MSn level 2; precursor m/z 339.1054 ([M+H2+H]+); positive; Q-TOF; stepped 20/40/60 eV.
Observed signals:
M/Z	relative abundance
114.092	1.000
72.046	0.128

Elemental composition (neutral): C16H21BrN2O. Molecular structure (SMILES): c1cc(Br)ccc1C1CC1C(=O)N1CCC(CNC)C1. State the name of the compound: ({1-[2-(4-bromophenyl)cyclopropanecarbonyl]pyrrolidin-3-yl}methyl)(methyl)amine.
